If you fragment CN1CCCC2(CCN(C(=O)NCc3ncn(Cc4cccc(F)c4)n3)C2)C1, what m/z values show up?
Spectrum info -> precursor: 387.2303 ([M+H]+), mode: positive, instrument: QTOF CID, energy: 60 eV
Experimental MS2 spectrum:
# M/Z|Relative
81.0705|0.05
93.0705|0.06
95.0860|0.09
96.0812|0.09
109.0454|1.00
110.0969|0.13
124.1129|0.23
126.1283|0.12
138.1285|0.17
153.1394|0.05
155.1551|0.18
181.1343|0.53
